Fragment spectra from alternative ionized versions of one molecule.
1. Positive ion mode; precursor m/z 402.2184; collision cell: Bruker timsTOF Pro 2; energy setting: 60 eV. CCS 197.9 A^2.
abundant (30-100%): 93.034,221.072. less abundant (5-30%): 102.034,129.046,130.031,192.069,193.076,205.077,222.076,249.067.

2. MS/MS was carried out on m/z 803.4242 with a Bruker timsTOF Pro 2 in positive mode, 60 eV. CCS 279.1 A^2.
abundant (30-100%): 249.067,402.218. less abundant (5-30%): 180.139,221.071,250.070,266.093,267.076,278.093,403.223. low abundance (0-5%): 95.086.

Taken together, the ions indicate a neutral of 401.2111 from 402.2184 as [M+H]+, 401.2085 from 803.4242 as [2M+H]+.
Q: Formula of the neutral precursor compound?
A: C25H27N3O2
Q: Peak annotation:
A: from the [M+H]+ precursor, 221.072 C14H9N2O+, 193.076 C13H9N2+, 192.069 C13H8N2+, 129.046 C8H5N2+, 93.034 C6H5O+
Q: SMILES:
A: O=C(c1nn(-c2ccccc2)c(=O)c2ccccc12)N1CCCC1CC1CCCC1
